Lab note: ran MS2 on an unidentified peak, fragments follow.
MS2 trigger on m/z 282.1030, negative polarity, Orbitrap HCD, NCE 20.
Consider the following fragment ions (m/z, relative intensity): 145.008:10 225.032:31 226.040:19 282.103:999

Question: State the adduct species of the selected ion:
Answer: [M-H]-
Question: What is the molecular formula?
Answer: C11H17N5O2S
Question: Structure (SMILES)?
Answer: n1ccc(S(=O)(=O)Nc2cnn(C(C)(C)C)c2)n1C
